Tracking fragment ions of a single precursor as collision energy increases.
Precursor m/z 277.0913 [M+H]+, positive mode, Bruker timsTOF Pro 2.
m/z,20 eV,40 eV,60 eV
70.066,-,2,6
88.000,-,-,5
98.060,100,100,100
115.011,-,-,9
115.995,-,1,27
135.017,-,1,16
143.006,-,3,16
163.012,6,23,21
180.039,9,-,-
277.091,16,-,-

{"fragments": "163.012 C5H2F3N2O+; 135.017 C4H2F3N2+; 98.060 C5H8NO+", "formula": "C10H11F3N4O2", "smiles": "CN1CC(NC(=O)c2nc[nH]c2C(F)(F)F)CC1=O"}
